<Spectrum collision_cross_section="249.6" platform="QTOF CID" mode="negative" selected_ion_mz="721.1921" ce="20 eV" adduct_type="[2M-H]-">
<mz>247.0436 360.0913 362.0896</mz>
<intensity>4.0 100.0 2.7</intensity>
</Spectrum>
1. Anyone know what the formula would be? C18H19NO5S
2. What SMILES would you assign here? O(C)c1ccc(-c2cc(C(=O)N3CCOCC3C(=O)O)sc2C)cc1
